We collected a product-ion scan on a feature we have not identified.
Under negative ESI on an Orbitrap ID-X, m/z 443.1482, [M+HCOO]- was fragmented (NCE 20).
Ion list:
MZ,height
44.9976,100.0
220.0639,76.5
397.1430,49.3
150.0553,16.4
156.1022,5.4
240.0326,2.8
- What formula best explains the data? C18H26N2O6S
- Which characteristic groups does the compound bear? ester; amide; methoxy; sulfonamide; benzene ring; piperidine
- Enter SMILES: c1cc(C(=O)NCCS(=O)(=O)N2CCC(C(=O)OCC)CC2)ccc1OC
